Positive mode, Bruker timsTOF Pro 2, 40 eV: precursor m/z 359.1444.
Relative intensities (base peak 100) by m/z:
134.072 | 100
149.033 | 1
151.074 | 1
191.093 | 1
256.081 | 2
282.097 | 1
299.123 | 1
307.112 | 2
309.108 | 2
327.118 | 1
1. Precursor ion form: [M+H]+
2. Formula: C14H17F3N6O2
3. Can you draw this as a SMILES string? COCc1nc2n(n1)CC(NC(=O)Cn1ccc(C(F)(F)F)n1)CC2
